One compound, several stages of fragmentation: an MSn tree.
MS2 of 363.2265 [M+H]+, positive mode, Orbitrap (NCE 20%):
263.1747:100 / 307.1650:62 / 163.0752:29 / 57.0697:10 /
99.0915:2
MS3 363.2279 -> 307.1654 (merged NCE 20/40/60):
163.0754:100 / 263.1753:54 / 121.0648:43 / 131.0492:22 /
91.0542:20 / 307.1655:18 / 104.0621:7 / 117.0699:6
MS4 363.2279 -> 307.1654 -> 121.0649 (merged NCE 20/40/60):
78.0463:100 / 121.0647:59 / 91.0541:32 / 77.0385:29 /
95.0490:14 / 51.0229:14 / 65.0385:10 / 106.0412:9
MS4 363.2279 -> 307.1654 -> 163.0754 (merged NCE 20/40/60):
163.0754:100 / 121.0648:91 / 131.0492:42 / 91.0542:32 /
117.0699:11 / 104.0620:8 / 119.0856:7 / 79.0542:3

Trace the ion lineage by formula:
C20H31N2O4+ -(C4H8)-> C16H23N2O4+ -(C8H14N2O3)-> C8H9O+
C20H31N2O4+ -(C4H8)-> C16H23N2O4+ -(C6H12N2O2)-> C10H11O2+
Q: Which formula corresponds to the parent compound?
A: C20H30N2O4
Q: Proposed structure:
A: COC(=O)Cc1ccc(CN2CCN(C(=O)OC(C)(C)C)C(C)C2)cc1
